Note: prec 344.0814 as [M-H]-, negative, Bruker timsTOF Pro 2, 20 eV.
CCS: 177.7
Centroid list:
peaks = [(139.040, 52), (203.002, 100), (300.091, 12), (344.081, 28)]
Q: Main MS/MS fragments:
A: 300.091 C13H18NO5S-; 203.002 C7H7O5S-; 139.040 C7H7O3-
Q: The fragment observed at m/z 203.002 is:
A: C7H7O5S-
Q: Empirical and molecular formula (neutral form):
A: C14H19NO7S
Q: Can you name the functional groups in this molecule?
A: carboxylic acid, ester, methoxy, sulfonamide, piperidine, furan
Q: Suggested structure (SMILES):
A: COC(=O)c1cc(S(=O)(=O)N2CCCCC2(C)C(=O)O)oc1C
